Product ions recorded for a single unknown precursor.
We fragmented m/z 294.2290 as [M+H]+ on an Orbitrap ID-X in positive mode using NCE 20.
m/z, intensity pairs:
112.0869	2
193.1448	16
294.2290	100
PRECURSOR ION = C15H28N5O+
FORMULA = C15H27N5O
RDBE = 5
GROUPS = amide; tertiary amine; piperazine; imidazole
SMILES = CCN(CC)C(=O)CN1CCN(c2nccn2CC)CC1
